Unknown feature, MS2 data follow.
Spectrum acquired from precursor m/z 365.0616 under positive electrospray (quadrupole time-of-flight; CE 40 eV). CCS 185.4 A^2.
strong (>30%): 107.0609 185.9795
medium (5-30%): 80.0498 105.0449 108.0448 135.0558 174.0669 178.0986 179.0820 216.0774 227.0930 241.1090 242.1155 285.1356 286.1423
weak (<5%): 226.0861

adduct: [M+H]+
precursor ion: C15H18BrN4O2+
fragments: 286.1423 C15H18N4O2+; 285.1356 C15H17N4O2+; 185.9795 C6H7BrN2+; 179.0820 C9H11N2O2+; 135.0558 C7H7N2O+; 108.0448 C6H6NO+; 107.0609 C6H7N2+; 80.0498 C5H6N+
formula: C15H17BrN4O2
groups: amide; pyridine; pyrazole; aryl bromide
smiles: CC1Cc2c(C(=O)NCc3ccncc3Br)n[nH]c2C(C)O1
name: rac-(5R,7S)-N-[(3-bromopyridin-4-yl)methyl]-5,7-dimethyl-1H,4H,5H,7H-pyrano[3,4-c]pyrazole-3-carboxamide
